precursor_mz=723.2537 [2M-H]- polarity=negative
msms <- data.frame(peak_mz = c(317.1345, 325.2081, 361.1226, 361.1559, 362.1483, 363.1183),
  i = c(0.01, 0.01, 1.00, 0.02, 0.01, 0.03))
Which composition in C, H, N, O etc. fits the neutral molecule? C18H22N2O4S. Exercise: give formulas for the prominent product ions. 361.1226 C18H21N2O4S-. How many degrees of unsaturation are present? 9. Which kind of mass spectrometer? Bruker timsTOF Pro 2. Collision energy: 20 eV. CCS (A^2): 254.1.
